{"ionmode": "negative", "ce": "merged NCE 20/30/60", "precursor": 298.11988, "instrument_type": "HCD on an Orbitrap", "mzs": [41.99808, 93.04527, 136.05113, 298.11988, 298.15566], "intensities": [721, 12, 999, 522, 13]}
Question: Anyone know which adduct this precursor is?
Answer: [M-H]-
Question: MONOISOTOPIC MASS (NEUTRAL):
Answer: 299.1270
Question: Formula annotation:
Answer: C16H17N3O3
Question: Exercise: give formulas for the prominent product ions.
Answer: 136.05113 C6H6N3O-; 41.99808 CNO-
Question: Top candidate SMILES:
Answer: Cc1cc(C(=O)NCC(Cc2ccccc2)C(=O)O)ncn1
